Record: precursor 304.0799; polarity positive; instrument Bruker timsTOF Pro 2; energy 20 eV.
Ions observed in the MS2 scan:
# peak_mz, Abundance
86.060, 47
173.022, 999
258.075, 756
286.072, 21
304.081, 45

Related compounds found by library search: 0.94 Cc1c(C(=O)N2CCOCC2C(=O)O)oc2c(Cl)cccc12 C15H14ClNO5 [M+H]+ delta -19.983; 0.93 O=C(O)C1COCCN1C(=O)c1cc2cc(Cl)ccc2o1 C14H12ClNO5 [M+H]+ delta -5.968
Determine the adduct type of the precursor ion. [M+H]+
Formula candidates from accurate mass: C16H14FNO2S (-1.0 ppm), C13H12F3NO4 (+2.6 ppm), C10H14ClN5O4 (-2.7 ppm); 50 CHNOPSFCl formulas within 10 ppm
Formula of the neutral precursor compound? C13H12F3NO4
Peak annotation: 258.075 C12H11F3NO2+, 173.022 C8H4F3O+, 86.060 C4H8NO+
Which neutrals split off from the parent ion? CH2O2 (formic acid (or H2O + CO)) to 258.075
Predicted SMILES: O=C(O)C1COCCN1C(=O)c1ccc(C(F)F)cc1F
